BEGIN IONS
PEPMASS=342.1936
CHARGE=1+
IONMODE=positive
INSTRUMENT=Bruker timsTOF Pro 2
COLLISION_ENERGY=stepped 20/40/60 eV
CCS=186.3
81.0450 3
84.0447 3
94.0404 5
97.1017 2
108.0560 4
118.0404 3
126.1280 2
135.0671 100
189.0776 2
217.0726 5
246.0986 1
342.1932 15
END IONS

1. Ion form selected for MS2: [M+H]+
2. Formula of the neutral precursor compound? C18H23N5O2
3. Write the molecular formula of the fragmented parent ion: C18H24N5O2+
4. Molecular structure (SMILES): O=C(Nc1ccnc2ccnn12)C1CC(=O)N(C2CCCCCC2)C1
